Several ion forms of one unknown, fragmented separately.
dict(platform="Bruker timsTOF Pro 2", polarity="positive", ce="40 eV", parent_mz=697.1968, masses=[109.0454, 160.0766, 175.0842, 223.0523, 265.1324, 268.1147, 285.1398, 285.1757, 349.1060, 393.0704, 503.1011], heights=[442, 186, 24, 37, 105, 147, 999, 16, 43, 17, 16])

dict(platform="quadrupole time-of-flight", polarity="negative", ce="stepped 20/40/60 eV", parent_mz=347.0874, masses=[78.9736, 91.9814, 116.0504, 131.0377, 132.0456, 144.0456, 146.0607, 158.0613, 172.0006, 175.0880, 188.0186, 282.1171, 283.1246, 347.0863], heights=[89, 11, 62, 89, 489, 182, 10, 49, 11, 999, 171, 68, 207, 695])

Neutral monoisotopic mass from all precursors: 348.0948 from 697.1968 as [2M+H]+; 348.0947 from 347.0874 as [M-H]-.
{"formula": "C17H17FN2O3S", "fragments": "from the [M-H]- precursor, 188.0186 C7H7FNO2S-, 175.0880 C10H11N2O-, 144.0456 C9H6NO-, 132.0456 C8H6NO-, 131.0377 C8H5NO-", "smiles": "O=C1Cc2ccccc2N1CCNS(=O)(=O)Cc1ccc(F)cc1", "name": "1-(4-fluorophenyl)-N-[2-(2-oxo-2,3-dihydro-1H-indol-1-yl)ethyl]methanesulfonamide"}
